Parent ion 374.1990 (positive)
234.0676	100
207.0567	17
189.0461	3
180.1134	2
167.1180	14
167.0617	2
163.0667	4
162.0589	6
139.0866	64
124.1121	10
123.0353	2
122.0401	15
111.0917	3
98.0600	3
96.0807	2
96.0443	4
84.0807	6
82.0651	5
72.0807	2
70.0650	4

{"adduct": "[M+H]+", "candidate_formulas": "C19H24FN5O2 (+0.9 ppm), C12H32N5O4PS (+1.2 ppm), C13H30Cl2FN7 (-1.8 ppm), C16H25F2N5O3 (-2.2 ppm), C18H28FNO6 (+4.4 ppm); 25 CHNOPSFCl formulas within 5 ppm", "formula": "C19H24FN5O2", "diagnostic_ions": "70.0650 = pyrrolinium (proline/pyrrolidine immonium)", "smiles": "NC(=O)C1CC(C(=O)N2CCC(N3CCCC3)C2)=NN1c1ccc(F)cc1", "instrument": "Orbitrap ID-X", "collision_energy": "NCE 45%"}
